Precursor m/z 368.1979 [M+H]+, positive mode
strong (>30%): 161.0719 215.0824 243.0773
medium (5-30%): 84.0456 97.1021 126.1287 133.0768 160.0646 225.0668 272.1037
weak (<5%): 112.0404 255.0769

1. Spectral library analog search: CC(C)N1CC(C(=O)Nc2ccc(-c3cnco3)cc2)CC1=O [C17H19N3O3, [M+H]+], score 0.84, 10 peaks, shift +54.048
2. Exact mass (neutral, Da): 367.1896
3. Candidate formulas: C21H25N3O3 (+2.8 ppm), C11H23F2N9O3 (+3.9 ppm), C18H29ClF3NO (+4.5 ppm), C16H34ClN3S2 (+6.4 ppm); 46 CHNOPSFCl formulas within 10 ppm
4. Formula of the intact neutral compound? C21H25N3O3
5. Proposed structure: C1CC(N2CC(C(=O)Nc3ccc(-c4cnco4)cc3)CC2=O)CCC1C
6. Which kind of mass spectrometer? Bruker timsTOF Pro 2
7. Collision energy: 40 eV
8. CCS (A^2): 202.6
